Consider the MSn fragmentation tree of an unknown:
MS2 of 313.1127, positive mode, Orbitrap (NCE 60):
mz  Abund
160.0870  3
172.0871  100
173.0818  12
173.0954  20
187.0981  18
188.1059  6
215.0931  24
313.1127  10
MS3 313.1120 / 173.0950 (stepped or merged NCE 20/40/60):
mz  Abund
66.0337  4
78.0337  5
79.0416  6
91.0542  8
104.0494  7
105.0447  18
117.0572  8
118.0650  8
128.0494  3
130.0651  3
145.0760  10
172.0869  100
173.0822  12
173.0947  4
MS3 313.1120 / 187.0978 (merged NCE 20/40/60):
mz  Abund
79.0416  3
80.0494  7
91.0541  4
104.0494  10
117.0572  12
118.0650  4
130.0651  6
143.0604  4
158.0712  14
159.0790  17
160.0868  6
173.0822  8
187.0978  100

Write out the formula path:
C16H17N4OS+, minus C6H6OS gives C10H11N4+
What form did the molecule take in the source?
[M+H]+
Determine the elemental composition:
C16H16N4OS
Proposed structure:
Cn1nc(-c2ccncc2)cc1CNC(=O)Cc1cccs1
